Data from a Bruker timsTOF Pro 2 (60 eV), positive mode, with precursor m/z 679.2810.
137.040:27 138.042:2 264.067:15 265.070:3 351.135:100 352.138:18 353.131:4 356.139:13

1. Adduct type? [2M+Na]+
2. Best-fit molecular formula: C15H24N2O4S
3. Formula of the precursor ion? C30H48N4NaO8S2+
4. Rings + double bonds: 5
5. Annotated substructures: amide, methoxy, sulfonamide, benzene ring
6. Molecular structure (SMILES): CCN(C)C(=O)C(NS(=O)(=O)c1ccc(OC)cc1)C(C)C
